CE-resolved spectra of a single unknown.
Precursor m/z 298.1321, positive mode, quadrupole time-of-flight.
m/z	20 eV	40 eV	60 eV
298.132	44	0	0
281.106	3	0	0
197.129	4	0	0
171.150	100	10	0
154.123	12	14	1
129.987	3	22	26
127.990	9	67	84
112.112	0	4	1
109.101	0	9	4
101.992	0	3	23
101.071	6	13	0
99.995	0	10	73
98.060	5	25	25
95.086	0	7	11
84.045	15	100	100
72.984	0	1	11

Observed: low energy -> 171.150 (C9H19N2O+) base peak; high energy -> 84.045 (C4H6NO+) base peak.
Question: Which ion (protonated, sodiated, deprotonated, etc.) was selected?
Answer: [M+H]+
Question: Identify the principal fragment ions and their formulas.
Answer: 171.150 C9H19N2O+, 154.123 C9H16NO+, 127.990 C5H3ClNO+, 101.071 C4H9N2O+, 99.995 C4H3ClN+, 98.060 C5H8NO+, 95.086 C7H11+, 84.045 C4H6NO+
Question: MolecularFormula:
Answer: C14H20ClN3O2
Question: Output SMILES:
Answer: CC(C)(C)C1NC(=O)CCC1NC(=O)c1cc(Cl)c[nH]1
